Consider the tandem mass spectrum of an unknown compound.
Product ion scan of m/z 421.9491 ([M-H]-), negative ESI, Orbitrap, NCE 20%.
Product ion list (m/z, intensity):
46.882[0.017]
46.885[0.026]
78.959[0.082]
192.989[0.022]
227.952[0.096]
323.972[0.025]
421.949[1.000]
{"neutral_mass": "422.9579", "precursor_ion": "C10H10BrN5O7P-", "fragments": "78.959 O3P-", "diagnostic_ions": "78.959 = metaphosphate", "formula": "C10H11BrN5O7P", "rdbe": "8", "class": "Purine nucleotides / Cyclic purine nucleotides", "groups": "alcohol; phosphate; imidazole; pyrimidine; aryl bromide", "smiles": "Nc1nc(=O)c2nc(Br)n(C3OC4COP(=O)(O)OC4C3O)c2[nH]1"}
